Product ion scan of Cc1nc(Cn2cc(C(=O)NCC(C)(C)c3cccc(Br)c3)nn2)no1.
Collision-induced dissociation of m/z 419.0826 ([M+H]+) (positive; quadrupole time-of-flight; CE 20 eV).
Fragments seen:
ions = [
    (139.0620,15),
    (164.0460,100),
    (211.0123,14),
    (228.0390,42),
    (349.0666,52),
    (391.0769,12),
    (419.0835,22)
]
Ion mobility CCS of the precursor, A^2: 189.8
